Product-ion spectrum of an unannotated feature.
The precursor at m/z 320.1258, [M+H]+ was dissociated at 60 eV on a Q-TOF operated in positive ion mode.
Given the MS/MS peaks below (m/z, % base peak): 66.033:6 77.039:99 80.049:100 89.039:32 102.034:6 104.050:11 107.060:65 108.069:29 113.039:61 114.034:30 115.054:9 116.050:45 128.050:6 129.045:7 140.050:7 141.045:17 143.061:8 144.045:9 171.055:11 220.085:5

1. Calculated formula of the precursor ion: C16H14N7O+
2. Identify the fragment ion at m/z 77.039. C6H5+
3. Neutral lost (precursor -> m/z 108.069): C10H6N5O
4. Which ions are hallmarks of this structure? 77.039 = phenyl
5. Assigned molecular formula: C16H13N7O
6. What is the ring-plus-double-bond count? 14
7. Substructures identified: benzene ring, pyrazole
8. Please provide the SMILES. Cc1cnc(Cn2nnc3c(cnn3-c3ccccc3)c2=O)cn1
